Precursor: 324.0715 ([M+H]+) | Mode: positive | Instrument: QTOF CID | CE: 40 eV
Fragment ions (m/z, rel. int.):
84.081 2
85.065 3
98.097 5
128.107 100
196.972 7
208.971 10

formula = C14H18BrN3O
smiles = CC1CCN(Cc2nc3cc(Br)ccc3[nH]2)CC1O
name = 1-[(5-bromo-1H-1,3-benzodiazol-2-yl)methyl]-4-methylpiperidin-3-ol
